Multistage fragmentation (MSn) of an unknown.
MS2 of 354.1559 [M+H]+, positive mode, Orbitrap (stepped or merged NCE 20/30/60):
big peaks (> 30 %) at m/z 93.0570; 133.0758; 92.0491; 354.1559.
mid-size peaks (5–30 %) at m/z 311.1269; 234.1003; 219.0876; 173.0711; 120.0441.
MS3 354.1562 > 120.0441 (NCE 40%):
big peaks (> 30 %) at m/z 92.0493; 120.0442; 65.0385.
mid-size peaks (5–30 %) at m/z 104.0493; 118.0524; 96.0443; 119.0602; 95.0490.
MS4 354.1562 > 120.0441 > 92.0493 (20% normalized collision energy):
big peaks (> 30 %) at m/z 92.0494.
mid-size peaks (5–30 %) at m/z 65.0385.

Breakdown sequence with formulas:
C18H20N5O3+ -(C11H14N4O2)-> C7H6NO+ -(CO)-> C6H6N+
{"formula": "C18H19N5O3", "smiles": "COc1cc(NC(=O)c2nnn(Cc3ccncc3)c2C)cc(OC)c1"}
